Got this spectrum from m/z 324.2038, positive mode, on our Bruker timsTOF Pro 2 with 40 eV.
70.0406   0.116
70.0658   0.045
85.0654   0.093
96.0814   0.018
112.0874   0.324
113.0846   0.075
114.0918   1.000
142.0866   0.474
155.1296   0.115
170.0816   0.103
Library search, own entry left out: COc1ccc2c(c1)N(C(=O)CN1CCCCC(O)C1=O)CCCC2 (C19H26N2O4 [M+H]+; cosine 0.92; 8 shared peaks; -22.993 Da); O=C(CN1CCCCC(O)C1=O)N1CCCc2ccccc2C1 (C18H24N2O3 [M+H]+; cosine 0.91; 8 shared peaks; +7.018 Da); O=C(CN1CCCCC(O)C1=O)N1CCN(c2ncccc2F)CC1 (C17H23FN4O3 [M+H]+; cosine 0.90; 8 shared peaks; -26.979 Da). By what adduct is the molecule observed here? [M+H]+. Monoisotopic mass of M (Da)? 323.1957. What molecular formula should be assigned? C15H25N5O3. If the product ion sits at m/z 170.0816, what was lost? C7H14N4. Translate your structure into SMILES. CC(C)n1cnnc1CN(C)C(=O)CN1CCCCC(O)C1=O.
